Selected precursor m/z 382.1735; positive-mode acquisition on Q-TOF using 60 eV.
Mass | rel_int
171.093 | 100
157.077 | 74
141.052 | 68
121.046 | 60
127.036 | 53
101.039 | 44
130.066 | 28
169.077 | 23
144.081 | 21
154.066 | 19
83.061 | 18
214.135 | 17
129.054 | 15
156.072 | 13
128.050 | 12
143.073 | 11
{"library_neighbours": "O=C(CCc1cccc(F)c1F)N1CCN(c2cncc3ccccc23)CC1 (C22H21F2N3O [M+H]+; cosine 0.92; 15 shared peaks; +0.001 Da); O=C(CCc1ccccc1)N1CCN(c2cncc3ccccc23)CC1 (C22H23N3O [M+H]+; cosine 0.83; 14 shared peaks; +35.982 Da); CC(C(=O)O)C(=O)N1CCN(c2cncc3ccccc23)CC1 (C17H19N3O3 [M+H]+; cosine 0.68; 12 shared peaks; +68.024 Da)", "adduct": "[M+H]+", "formula": "C22H21F2N3O", "name": "3-(2,5-difluorophenyl)-1-[4-(isoquinolin-4-yl)piperazin-1-yl]propan-1-one", "smiles": "O=C(CCc1cc(F)ccc1F)N1CCN(c2cncc3ccccc23)CC1"}
